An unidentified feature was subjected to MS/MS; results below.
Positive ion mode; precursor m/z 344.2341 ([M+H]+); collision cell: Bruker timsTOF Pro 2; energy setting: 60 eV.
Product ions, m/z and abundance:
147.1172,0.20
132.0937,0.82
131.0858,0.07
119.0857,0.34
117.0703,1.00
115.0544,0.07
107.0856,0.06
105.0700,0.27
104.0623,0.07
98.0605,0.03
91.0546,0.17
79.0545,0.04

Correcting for [M+H]+, the parent compound comes out at 344.2341 - 1.0073 = 343.2268 Da.
Even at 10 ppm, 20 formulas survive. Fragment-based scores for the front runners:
C13H29N9S +0.5 ppm, 97%
C20H29N3O2 +2.5 ppm, 100%
C13H26FN9O +7.0 ppm, 98%
C15H27F2N7 -8.1 ppm, 97%
C25H29N -9.3 ppm, 99%
The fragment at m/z 98.0605 argues against C25H29N, since only C20H29N3O2 gives a fit, namely C5H8NO+.
Fragment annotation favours C20H29N3O2, with a +2.5 ppm error and RDBE of 8.
Annotated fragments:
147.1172 C11H15+, loss of C9H15N3O2
132.0937 C10H12+, loss of C10H18N3O2
131.0858 C10H11+, loss of C10H19N3O2
119.0857 C9H11+, loss of C11H19N3O2
117.0703 C9H9+, loss of C11H21N3O2
115.0544 C9H7+, loss of C11H23N3O2
91.0546 C7H7+, loss of C13H23N3O2; benzyl/tropylium
79.0545 C6H7+, loss of C14H23N3O2
Cleaved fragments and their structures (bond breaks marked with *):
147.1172 *Cc1ccc(C(C)(C)C)cc1
132.0937 *c1ccc(C(C)(C)C)cc1
131.0858 *c1ccc(C(C)(C)C)cc1
91.0546 *Cc1ccc(*)cc1
This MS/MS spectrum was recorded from C1(=O)CC(CNC(=O)NCc2ccc(C(C)(C)C)cc2)CN1C1CC1, which has the formula C20H29N3O2.
Alternative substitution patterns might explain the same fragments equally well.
